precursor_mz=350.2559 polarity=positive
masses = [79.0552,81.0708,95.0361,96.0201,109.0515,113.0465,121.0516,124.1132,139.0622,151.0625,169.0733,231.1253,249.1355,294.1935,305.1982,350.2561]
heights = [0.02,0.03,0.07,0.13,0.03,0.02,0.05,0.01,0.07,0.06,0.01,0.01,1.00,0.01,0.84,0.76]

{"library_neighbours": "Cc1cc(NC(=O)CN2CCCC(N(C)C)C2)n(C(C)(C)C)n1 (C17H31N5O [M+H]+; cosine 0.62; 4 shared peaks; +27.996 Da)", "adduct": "[M+H]+", "candidate_formulas": "C15H32FN5O3 (-0.8 ppm), C18H31N5O2 (+2.4 ppm), C15H35N5O2S (-7.2 ppm), C13H29F2N9 (-7.9 ppm); 11 CHNOPSFCl formulas within 10 ppm", "formula": "C18H31N5O2", "rdbe": "6", "smiles": "CN(C)CC1COC2(CCCC2)CN1C(=O)c1ncn(C(C)(C)C)n1", "instrument": "Bruker timsTOF Pro 2", "collision_energy": "20/40/60 eV combined", "ccs": "190.8"}
